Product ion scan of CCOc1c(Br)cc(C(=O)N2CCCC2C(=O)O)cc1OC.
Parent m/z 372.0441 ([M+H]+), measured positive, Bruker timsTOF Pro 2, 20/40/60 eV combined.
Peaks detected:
S (over 30%): 228.9503 [C8H6BrO3+]	256.9812 [C10H10BrO3+]
M (5 to 30%): 79.0186 [C5H3O+]	94.0418	172.9606 [C6H6BrO+]	185.9327	200.9548 [C7H6BrO2+]
W (up to 5%): 142.9508
